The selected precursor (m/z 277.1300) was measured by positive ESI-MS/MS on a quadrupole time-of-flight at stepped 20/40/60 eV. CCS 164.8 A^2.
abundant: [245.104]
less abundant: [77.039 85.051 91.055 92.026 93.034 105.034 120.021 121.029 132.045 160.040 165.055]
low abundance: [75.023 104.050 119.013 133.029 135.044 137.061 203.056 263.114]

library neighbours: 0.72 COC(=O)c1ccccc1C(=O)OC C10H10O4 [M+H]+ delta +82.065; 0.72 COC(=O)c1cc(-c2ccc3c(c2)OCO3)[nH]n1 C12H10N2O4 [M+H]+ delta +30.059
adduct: [M+H]+
candidate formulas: C13H16N4O3 (+1.7 ppm), C11H18F2N4S (+2.5 ppm), C12H20O7 (+6.6 ppm), C11H13FN8 (-7.2 ppm); 16 CHNOPSFCl formulas within 10 ppm
formula: C13H16N4O3
precursor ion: C13H17N4O3+
diagnostic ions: 105.034 = benzoyl, 77.039 = phenyl
smiles: CCCn1nnnc1COc1cccc(C(=O)OC)c1
